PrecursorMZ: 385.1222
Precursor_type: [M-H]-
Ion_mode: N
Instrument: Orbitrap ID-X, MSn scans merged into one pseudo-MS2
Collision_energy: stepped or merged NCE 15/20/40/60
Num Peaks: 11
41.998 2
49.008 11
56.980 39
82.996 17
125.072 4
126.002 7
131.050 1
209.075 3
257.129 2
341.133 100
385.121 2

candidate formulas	C17H20F2N2O6 (+1.4 ppm), C20H22N2O4S (-1.4 ppm), C12H21ClF2N6O4 (+3.6 ppm), C11H21F2N6O5P (+4.1 ppm); 73 CHNOPSFCl formulas within 5 ppm
formula	C20H22N2O4S
fragments	341.133 C19H21N2O2S-, 209.075 C10H13N2OS-, 126.002 C5H4NOS-, 125.072 C6H9N2O-, 82.996 C4H3S-
neutral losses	CO2 (carbon dioxide) to 341.133
smiles	O=C(O)c1ccc(C(=O)NC2CCN(C(=O)CCc3ccccc3)CC2)s1
name	5-{[1-(3-phenylpropanoyl)piperidin-4-yl]carbamoyl}thiophene-2-carboxylic acid
